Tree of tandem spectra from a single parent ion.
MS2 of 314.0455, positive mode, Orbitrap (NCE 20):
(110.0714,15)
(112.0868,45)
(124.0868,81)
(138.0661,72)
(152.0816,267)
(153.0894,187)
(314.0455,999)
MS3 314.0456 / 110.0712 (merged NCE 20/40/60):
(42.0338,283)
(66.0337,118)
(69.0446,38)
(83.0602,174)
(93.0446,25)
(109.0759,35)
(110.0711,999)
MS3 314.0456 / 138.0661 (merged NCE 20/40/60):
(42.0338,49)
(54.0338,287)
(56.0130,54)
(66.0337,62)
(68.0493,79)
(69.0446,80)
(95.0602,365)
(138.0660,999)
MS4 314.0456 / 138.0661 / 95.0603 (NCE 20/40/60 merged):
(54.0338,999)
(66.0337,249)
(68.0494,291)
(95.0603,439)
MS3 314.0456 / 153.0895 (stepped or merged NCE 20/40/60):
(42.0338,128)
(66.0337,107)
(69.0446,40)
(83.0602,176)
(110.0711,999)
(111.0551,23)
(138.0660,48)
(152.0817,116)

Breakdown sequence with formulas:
C13H14Cl2N3O2+, minus C8H6Cl2O2 gives C5H8N3+
C13H14Cl2N3O2+, minus C7H6Cl2O gives C6H8N3O+, minus CHNO gives C5H7N2+
C13H14Cl2N3O2+, minus C6H3Cl2O gives C7H11N3O+
{"adduct": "[M+H]+", "formula": "C13H13Cl2N3O2", "smiles": "Cc1cc(NC(=O)COc2ccc(Cl)cc2Cl)n(C)n1"}
